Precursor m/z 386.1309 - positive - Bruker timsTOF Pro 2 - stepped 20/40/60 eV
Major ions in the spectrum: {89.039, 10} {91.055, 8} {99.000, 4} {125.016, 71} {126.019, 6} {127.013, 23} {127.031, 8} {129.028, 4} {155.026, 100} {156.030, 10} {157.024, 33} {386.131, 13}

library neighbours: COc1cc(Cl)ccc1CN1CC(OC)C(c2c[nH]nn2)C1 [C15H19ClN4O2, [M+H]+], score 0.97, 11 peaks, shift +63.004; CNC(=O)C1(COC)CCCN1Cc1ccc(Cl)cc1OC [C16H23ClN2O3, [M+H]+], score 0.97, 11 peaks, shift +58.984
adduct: [M+H]+
neutral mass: 385.1227
candidate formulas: C17H24ClN3O3S (+2.4 ppm), C15H21ClFN7S (-4.0 ppm), C10H18F3N9O2S (-5.2 ppm), C13H20ClN9OS (+9.4 ppm); 124 CHNOPSFCl formulas within 10 ppm
formula: C17H24ClN3O3S
diagnostic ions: 125.016 = chlorobenzyl, 91.055 = benzyl/tropylium
smiles: CCN(CC)S(=O)(=O)c1c(C)nn(Cc2c(Cl)cccc2OC)c1C
